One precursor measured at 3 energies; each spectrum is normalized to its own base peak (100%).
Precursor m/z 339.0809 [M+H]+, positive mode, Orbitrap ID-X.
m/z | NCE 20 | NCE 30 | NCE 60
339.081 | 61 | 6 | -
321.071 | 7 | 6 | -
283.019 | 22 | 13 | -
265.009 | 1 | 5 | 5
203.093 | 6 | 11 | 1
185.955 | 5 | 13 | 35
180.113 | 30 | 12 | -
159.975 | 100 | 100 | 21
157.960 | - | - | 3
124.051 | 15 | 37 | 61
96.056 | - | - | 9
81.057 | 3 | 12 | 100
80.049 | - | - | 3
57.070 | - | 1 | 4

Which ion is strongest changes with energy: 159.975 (C5H7BrN+) at the low end, 81.057 (C5H7N+) at the high end.
1. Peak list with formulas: 283.019 C10H12BrN4O+, 203.093 C10H11N4O+, 185.955 C6H5BrNO+, 180.113 C9H14N3O+, 159.975 C5H7BrN+, 124.051 C5H6N3O+, 81.057 C5H7N+
2. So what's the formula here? C14H19BrN4O
3. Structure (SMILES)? CCC(C)n1nc(NC(=O)c2cc(Br)cn2C)cc1C
4. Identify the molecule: 4-bromo-N-[1-(butan-2-yl)-5-methyl-1H-pyrazol-3-yl]-1-methyl-1H-pyrrole-2-carboxamide
